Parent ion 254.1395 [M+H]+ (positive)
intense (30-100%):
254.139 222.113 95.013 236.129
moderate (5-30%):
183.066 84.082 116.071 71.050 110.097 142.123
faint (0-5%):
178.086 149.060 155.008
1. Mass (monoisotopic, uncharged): 253.1314
2. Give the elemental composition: C13H19NO4
3. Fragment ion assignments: 236.129 C13H18NO3+; 222.113 C12H16NO3+; 183.066 C9H11O4+; 116.071 C5H10NO2+; 110.097 C7H12N+; 95.013 C5H3O2+; 84.082 C5H10N+; 71.050 C4H7O+
4. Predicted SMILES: COCC1CN(C(=O)c2ccoc2)CC(C)(C)O1
5. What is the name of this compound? 4-(furan-3-carbonyl)-6-(methoxymethyl)-2,2-dimethylmorpholine
6. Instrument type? Bruker timsTOF Pro 2
7. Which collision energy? 20 eV
8. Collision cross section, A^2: 153.3
